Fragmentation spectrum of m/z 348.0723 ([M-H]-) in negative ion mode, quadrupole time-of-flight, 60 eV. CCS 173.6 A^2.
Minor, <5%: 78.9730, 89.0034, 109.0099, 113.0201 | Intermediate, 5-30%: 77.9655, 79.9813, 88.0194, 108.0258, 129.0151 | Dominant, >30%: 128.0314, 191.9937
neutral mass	349.0796
formula	C14H17F2NO5S
smiles	O=C(O)C(CNS(=O)(=O)c1ccc(F)c(F)c1)C1CCOCC1
